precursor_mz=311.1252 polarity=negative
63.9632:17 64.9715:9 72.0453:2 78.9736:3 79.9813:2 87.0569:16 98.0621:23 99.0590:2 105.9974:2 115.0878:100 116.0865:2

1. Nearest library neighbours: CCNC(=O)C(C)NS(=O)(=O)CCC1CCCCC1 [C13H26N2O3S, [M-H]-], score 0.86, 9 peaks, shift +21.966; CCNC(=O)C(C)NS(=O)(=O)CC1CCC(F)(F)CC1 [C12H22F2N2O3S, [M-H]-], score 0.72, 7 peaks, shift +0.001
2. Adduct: [M-H]-
3. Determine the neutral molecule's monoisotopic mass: 312.1319
4. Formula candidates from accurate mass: C12H22F2N2O3S (+1.8 ppm), C15H16N6O2 (-3.2 ppm), C8H21FN8S2 (+3.2 ppm), C9H22Cl2N8 (-6.3 ppm), C12H19F3N2O4 (+8.9 ppm); 40 CHNOPSFCl formulas within 10 ppm
5. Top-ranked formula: C12H22F2N2O3S
6. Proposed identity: 2-[(2,2-difluorocyclohexyl)methanesulfonamido]-N-ethylpropanamide
7. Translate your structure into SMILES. CCNC(=O)C(C)NS(=O)(=O)CC1CCCCC1(F)F
8. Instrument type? Bruker timsTOF Pro 2
9. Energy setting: 60 eV
10. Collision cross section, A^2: 171.2
